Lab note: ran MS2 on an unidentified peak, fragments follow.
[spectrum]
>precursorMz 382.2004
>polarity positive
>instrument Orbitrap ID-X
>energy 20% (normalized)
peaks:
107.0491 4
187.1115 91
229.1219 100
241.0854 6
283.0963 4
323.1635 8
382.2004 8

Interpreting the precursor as [M+NH4]+ gives M = 382.2004 - 18.0338, i.e. 364.1666 Da.
Mass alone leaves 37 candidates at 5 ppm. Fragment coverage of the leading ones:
C18H25ClN4O2 -0.1 ppm, 98%
C17H25N4O3P +0.4 ppm, 95%
C16H21FN6O3 +1.8 ppm, 95%
C23H24O4 -2.4 ppm, 100%
C16H24N6O2S -4.3 ppm, 93%
Candidate C23H24O4 preferred (-2.4 ppm, RDBE 12); candidates such as C18H25ClN4O2 achieve the same coverage only with more heteroatom kinds.
How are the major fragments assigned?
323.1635 C21H23O3+, loss of C2H5NO
229.1219 C15H17O2+, loss of C8H11NO2
187.1115 C13H15O+, loss of C10H13NO3
107.0491 C7H7O+, loss of C16H21NO3
Output: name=cyclofenil; formula=C23H24O4; smiles=c1(OC(C)=O)ccc(C(=C2CCCCC2)c2ccc(OC(C)=O)cc2)cc1
